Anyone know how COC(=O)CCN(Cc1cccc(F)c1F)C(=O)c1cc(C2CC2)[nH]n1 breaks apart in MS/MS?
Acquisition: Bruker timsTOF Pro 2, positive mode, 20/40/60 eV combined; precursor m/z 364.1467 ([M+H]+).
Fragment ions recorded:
364.147:56[C18H20F2N3O3+] 332.121:40[C17H16F2N3O2+] 290.110:33[C15H14F2N3O+] 278.111:7[C14H14F2N3O+] 261.085:20[C14H11F2N2O+] 260.100:6[C14H12F2N3+] 235.105:7 230.100:20[C11H14F2NO2+] 156.063:7[C8H8F2N+] 135.056:100 127.036:91[C7H5F2+] 107.030:3 101.021:4 77.040:14
Collision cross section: 182.2
